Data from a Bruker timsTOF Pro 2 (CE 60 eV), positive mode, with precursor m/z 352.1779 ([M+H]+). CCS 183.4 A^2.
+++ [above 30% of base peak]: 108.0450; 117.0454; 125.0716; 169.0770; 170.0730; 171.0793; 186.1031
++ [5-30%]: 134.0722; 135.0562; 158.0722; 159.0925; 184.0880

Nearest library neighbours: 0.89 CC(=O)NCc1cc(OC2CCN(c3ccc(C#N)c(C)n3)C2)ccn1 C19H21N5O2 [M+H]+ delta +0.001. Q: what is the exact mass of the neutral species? 351.1695. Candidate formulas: C8H24ClF2N9O2 (-0.9 ppm), C15H29NO6S (-2.7 ppm), C19H21N5O2 (+3.1 ppm), C14H19F2N9 (-7.2 ppm); 38 CHNOPSFCl formulas within 10 ppm. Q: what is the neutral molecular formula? C19H21N5O2. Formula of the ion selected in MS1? C19H22N5O2+. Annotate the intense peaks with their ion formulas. 186.1031 C11H12N3+, 169.0770 C11H9N2+, 125.0716 C6H9N2O+, 117.0454 C7H5N2+, 108.0450 C6H6NO+. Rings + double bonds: 12. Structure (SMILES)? CC(=O)NCc1cc(OC2CCN(c3nccc(C)c3C#N)C2)ccn1.
